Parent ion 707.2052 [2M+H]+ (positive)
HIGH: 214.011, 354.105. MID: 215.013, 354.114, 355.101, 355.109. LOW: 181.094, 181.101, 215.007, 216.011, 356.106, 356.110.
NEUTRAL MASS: 353.0980
FORMULA: C14H19N5O2S2
PRECURSOR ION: C28H39N10O4S4+
FRAGMENTS: 215.007 C6H7N4OS2+; 214.011 C7H8N3OS2+
GROUPS: amide; thioether
SMILES: CC(C)(C)c1cc(NC(=O)CSc2nnc(NC3CC3)s2)on1
INSTRUMENT: Bruker timsTOF Pro 2
COLLISION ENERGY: 40 eV
CCS: 253.8
